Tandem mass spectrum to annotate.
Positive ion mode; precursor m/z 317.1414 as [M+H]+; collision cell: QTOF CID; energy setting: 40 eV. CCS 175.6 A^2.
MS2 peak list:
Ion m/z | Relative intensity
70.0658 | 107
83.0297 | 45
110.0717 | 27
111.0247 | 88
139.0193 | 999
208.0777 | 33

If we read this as [M+H]+, the neutral should be 317.1414 - 1.0073 = 316.1341 Da.
formula_candidates=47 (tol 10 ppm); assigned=C16H17FN4O2; error=+1.8 ppm; rdbe=10
Consistent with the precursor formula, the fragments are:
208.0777 C11H11FNO2+, loss of C5H7N3
139.0193 C7H4FO2+, loss of C9H14N4
111.0247 C6H4FO+, loss of C10H14N4O
83.0297 C5H4F+, loss of C11H14N4O2
70.0658 C4H8N+, loss of C12H10FN3O2; pyrrolinium (proline/pyrrolidine immonium)
So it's O=C(c1ccc(O)c(F)c1)N1CCC(n2cc(C3CC3)nn2)C1, which fits C16H17FN4O2.
